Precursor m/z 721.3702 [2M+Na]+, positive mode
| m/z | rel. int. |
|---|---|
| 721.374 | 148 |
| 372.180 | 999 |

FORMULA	C20H23N5O
INSTRUMENT	Bruker timsTOF Pro 2
COLLISION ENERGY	20 eV
CCS	272.8
